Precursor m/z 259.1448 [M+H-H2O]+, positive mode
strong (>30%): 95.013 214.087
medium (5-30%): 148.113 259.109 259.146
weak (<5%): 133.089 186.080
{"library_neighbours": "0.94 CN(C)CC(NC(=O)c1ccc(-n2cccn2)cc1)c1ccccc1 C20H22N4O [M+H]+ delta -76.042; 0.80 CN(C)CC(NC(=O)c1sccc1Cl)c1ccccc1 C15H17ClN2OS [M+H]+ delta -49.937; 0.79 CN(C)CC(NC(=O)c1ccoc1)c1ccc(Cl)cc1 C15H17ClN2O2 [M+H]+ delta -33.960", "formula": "C15H20N2O3", "precursor_ion": "C15H19N2O2+", "smiles": "CC1OCCN(Cc2ccc3c(c2)CCO3)C1C(N)=O", "instrument": "Bruker timsTOF Pro 2", "collision_energy": "20 eV", "ccs": "161.4"}
